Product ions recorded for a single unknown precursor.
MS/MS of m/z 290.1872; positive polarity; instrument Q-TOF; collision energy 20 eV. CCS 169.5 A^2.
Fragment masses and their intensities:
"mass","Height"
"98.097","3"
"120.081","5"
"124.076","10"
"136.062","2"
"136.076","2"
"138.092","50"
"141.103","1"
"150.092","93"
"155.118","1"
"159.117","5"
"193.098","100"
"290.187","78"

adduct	[M+H]+
formula	C16H23N3O2
groups	methoxy; urea; pyridine
smiles	C=CCN(CC=C)C(=O)NCc1c(C)cc(C)nc1OC
